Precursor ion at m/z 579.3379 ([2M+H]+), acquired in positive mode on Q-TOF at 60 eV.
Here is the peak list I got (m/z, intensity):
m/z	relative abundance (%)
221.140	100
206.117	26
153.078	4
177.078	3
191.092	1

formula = C13H19N7O
fragments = 221.140 C11H17N4O+; 177.078 C8H9N4O+; 153.078 C6H9N4O+
groups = methoxy; piperidine; pyrimidine
smiles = C1CN(c2ncnc(N)c2OC)CCC1Cn1cnnc1
